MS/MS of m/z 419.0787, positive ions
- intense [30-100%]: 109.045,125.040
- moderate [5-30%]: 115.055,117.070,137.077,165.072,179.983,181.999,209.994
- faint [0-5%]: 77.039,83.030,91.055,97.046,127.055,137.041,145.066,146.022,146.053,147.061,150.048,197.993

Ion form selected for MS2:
[M+H]+
Possible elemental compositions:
C18H15ClF4N2O3 (+1.7 ppm), C12H18Cl2F2N6O4 (-4.9 ppm), C24H13F3N2S (-8.9 ppm); 287 CHNOPSFCl formulas within 10 ppm
Determine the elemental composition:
C18H15ClF4N2O3
Major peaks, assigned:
117.070 C9H9+
Propose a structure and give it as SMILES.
O=C(Cn1cc(C(F)(F)F)cc(Cl)c1=O)NC1CCCOc2ccc(F)cc21
Which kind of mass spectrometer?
Bruker timsTOF Pro 2
Which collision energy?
60 eV
CCS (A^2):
190.4
